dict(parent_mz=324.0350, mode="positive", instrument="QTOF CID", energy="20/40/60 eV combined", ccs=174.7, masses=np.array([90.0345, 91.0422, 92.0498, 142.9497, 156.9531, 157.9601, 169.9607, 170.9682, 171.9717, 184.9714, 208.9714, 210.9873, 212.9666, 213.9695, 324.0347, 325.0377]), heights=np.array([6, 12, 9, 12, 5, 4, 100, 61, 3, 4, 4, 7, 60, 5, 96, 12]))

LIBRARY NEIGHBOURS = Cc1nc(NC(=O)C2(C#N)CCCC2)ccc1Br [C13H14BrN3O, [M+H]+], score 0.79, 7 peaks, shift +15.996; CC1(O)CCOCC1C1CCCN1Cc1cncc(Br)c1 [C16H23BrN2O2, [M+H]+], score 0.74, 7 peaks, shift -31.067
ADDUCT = [M+H]+
FORMULA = C13H14BrN3O2
PRECURSOR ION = C13H15BrN3O2+
SMILES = CCCc1cc(C(=O)NCc2cncc(Br)c2)no1
